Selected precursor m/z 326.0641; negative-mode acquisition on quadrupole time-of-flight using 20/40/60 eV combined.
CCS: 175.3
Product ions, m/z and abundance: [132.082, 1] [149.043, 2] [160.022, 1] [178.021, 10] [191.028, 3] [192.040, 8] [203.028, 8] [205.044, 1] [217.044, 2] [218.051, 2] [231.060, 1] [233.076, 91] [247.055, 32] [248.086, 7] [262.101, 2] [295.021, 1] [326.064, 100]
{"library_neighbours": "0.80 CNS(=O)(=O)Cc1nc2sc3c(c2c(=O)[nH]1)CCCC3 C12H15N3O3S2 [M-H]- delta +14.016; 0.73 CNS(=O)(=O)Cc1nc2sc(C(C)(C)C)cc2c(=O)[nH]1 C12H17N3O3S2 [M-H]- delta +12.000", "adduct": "[M-H]-", "neutral_mass": "327.0711", "candidate_formulas": "C13H17N3O3S2 (+0.7 ppm), C9H13F3N5O3P (+1.7 ppm), C10H10FN7O5 (-4.2 ppm), C12H14ClN5O4 (-6.3 ppm), C16H11ClFN5 (+8.2 ppm); 75 CHNOPSFCl formulas within 10 ppm", "formula": "C13H17N3O3S2", "fragments": "233.076 C12H13N2OS-, 203.028 C10H7N2OS-, 178.021 C8H6N2OS-", "smiles": "CNS(=O)(=O)Cc1nc2sc3c(c2c(=O)[nH]1)CCCCC3"}
